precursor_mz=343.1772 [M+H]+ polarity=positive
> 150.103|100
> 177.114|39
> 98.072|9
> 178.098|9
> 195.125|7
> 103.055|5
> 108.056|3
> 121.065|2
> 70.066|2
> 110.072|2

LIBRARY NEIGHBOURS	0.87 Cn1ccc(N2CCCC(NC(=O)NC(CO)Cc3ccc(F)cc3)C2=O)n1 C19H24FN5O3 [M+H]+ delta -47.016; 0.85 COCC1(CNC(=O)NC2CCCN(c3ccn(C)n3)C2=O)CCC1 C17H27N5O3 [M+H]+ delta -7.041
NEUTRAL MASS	342.1692
FORMULA	C18H22N4O3
SMILES	Cn1ccc(N2CCCC(NC(=O)C(O)Cc3ccccc3)C2=O)n1
NAME	(2S)-2-hydroxy-N-[1-(1-methyl-1H-pyrazol-3-yl)-2-oxopiperidin-3-yl]-3-phenylpropanamide
INSTRUMENT	Bruker timsTOF Pro 2
COLLISION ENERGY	40 eV
CCS	180.2
